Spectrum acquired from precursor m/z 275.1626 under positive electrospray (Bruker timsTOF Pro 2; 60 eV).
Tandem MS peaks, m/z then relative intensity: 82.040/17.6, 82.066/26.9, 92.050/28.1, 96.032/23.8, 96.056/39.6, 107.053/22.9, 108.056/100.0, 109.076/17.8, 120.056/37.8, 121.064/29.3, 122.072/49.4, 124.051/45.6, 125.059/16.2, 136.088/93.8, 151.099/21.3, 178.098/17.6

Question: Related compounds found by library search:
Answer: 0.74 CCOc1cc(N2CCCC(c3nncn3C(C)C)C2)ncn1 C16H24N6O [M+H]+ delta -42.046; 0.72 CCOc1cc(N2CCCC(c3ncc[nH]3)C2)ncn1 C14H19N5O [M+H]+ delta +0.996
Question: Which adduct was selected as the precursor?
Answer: [M+H]+
Question: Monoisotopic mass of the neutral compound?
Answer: 274.1542
Question: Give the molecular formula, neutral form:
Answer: C13H18N6O
Question: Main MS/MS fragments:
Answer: 136.088 C7H10N3+; 122.072 C6H8N3+; 108.056 C5H6N3+
Question: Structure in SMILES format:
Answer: CCOc1cc(N2CCC(c3nnc[nH]3)CC2)ncn1
Question: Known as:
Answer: 4-ethoxy-6-[4-(4H-1,2,4-triazol-3-yl)piperidin-1-yl]pyrimidine
